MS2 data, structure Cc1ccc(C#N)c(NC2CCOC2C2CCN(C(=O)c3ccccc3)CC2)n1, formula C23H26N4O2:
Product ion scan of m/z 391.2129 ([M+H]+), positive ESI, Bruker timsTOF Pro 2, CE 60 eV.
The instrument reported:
77.0391, 91 "C6H5+"; 105.0339, 100 "C7H5O+"; 160.0872, 9 "C9H10N3+"; 172.0875, 3 "C10H10N3+"
CCS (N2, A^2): 193.2
